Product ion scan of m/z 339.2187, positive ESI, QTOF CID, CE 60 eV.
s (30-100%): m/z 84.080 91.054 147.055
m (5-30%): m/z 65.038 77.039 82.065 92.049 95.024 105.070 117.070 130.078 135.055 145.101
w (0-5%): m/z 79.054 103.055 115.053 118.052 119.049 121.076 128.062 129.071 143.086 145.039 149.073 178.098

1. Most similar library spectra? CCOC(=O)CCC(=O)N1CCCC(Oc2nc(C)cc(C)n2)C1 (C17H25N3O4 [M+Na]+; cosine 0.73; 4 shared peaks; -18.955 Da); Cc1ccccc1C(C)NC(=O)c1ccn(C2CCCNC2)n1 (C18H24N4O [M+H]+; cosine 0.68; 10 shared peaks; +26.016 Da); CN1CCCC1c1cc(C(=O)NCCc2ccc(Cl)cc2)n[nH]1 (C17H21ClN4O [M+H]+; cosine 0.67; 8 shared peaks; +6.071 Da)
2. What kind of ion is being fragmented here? [M+H]+
3. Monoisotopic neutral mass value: 338.2107
4. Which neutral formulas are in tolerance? C20H26N4O (+2.3 ppm), C16H31FO6 (+2.8 ppm), C16H34O5S (-3.8 ppm), C17H32F2O2S (+6.8 ppm); 24 CHNOPSFCl formulas within 10 ppm
5. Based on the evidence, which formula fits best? C20H26N4O
6. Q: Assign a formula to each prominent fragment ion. 147.055 C8H7N2O+; 105.070 C8H9+; 95.024 C4H3N2O+; 91.054 C7H7+; 84.080 C5H10N+
7. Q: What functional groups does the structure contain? amide, tertiary amine, benzene ring, pyrrolidine, pyrazole
8. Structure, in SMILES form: Cc1ccccc1C1CCN(C(=O)c2cc(C3CCCN3C)n[nH]2)C1
